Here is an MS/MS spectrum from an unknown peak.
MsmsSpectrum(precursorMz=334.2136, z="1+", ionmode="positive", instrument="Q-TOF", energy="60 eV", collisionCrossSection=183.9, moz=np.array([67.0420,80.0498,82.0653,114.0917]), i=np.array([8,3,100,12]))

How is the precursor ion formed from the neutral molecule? [M+H]+
Which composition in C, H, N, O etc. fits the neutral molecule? C18H27N3O3
What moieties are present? amide; methoxy; tertiary amine; aniline nitrogen; benzene ring; piperazine; pyrrolidine
Report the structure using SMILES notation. COc1ccccc1N1CCN(C(=O)C2CC(OC)CN2C)CC1
Title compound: 1-[(2S,4S)-4-methoxy-1-methylpyrrolidine-2-carbonyl]-4-(2-methoxyphenyl)piperazine
